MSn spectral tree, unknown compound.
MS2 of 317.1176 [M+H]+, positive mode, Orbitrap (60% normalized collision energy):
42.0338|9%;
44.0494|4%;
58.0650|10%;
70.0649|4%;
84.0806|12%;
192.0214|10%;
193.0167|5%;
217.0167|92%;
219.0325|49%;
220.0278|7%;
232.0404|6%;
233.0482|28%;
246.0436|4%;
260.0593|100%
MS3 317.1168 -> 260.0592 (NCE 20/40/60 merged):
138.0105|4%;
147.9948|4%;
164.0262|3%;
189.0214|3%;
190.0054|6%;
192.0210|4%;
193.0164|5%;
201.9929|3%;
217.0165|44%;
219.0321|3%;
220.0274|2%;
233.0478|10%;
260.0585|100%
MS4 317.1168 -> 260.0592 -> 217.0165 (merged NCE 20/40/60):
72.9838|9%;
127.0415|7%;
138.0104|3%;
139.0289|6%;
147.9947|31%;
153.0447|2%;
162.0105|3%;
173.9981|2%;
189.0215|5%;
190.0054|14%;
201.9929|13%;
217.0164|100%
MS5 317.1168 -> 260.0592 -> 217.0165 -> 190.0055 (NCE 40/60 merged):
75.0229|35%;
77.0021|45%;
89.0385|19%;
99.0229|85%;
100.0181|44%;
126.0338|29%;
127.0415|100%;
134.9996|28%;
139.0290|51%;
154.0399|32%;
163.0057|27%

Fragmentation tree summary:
C16H18ClN4O+ -(C3H7N)-> C13H11ClN3O+ -(C2H5N)-> C11H6ClN2O+ -(CHN)-> C10H5ClNO+
- Formula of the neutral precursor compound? C16H17ClN4O
- Structural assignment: Cc1nc(N2CCN(C)CC2)c2oc3ccc(Cl)cc3c2n1
- Library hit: H4 Receptor antagonist 1
